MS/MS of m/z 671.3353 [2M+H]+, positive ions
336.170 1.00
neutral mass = 335.1634
formula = C20H21N3O2
fragments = 336.170 C20H22N3O2+
groups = amide, benzene ring, pyrimidine
smiles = CC(C)c1ccc2nc(CC(=O)NCc3ccccc3)[nH]c(=O)c2c1
instrument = Bruker timsTOF Pro 2
collision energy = 40 eV
ccs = 261.6
